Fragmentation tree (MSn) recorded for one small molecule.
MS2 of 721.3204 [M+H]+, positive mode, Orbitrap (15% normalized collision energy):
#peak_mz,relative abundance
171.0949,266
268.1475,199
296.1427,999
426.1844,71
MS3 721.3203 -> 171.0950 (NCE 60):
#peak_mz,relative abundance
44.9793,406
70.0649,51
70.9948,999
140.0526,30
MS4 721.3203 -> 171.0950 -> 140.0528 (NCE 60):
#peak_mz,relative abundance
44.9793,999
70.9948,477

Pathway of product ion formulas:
C37H49N6O5S2+ -(C29H34N4O5S)-> C8H15N2S+ -(CH5N)-> C7H10NS+
{"formula": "C37H48N6O5S2", "class": "Carboxylic acids and derivatives / Amino acids, peptides, and analogues", "name": "ritonavir", "smiles": "O=C(NC(Cc1ccccc1)CC(O)C(Cc1ccccc1)NC(=O)OCc1cncs1)C(NC(=O)N(C)Cc1csc(C(C)C)n1)C(C)C"}
